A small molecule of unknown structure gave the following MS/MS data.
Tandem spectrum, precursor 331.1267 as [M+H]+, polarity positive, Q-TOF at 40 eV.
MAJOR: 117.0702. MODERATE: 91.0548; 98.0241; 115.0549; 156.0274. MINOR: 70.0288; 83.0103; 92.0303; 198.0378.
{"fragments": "156.0274 C4H5F3NO2+; 117.0702 C9H9+; 98.0241 C4H4NO2+; 70.0288 C3H4NO+", "formula": "C15H17F3N2O3", "rdbe": "7", "smiles": "c1ccc2c(c1)C(NC(=O)CCNC(=O)OCC(F)(F)F)CC2", "name": "2,2,2-trifluoroethyl N-{2-[(2,3-dihydro-1H-inden-1-yl)carbamoyl]ethyl}carbamate"}
